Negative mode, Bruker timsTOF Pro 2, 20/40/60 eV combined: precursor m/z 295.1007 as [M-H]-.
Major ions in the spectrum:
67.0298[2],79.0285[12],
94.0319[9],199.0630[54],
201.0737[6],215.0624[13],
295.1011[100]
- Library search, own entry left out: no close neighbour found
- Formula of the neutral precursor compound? C16H13FN4O
- Which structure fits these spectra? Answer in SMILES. Fc1ccc(Oc2ccc(NCc3cncnc3)nc2)cc1
- Proposed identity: 5-(4-fluorophenoxy)-N-[(pyrimidin-5-yl)methyl]pyridin-2-amine
